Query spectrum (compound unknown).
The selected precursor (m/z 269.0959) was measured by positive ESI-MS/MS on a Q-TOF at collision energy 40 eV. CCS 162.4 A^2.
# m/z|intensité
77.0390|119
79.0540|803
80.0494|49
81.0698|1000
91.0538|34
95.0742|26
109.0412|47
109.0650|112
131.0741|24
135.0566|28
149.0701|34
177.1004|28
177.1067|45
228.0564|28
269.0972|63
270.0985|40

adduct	[M+H]+
neutral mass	268.0882
precursor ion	C12H17N2O3S+
fragments	149.0701 C8H9N2O+; 109.0412 C5H5N2O+; 81.0698 C6H9+; 79.0540 C6H7+
formula	C12H16N2O3S
rdbe	6
smiles	O=S1(=O)CCC(c2noc(C3CC3C3CC3)n2)C1
